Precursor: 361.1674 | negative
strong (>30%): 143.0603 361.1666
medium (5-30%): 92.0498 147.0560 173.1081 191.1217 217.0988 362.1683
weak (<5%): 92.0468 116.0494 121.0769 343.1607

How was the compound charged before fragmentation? [M-H]-
Neutral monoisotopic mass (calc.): 362.1743
Empirical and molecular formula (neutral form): C21H22N4O2
What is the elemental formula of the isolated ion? C21H21N4O2-
Connectivity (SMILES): CCCC(=O)Nc1cccc(NC(=O)c2cnn(-c3ccccc3)c2)c1C
Name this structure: N-(3-butanamido-2-methylphenyl)-1-phenyl-1H-pyrazole-4-carboxamide
MS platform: Bruker timsTOF Pro 2
CE: stepped 20/40/60 eV
Collision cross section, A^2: 216.8
